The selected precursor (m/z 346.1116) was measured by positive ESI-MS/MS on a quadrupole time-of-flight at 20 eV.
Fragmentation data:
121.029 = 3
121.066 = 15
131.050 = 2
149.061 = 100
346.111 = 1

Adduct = [M+H]+
Neutral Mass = 345.1035
Formula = C18H19NO4S
Rdbe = 10
Smiles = c12ccccc1CN(C(=O)c1ccccc1OCC)CCS2(=O)=O
